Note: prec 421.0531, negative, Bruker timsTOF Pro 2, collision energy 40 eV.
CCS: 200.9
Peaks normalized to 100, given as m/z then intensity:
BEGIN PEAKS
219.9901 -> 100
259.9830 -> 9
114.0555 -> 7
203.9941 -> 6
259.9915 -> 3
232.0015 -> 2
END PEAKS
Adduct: [M+HCOO]-
Formula: C17H16N2O4S2
Smiles: Cc1nc2c(cc(OCC(=O)OCC(=O)NC3CC3)c3ccsc32)s1
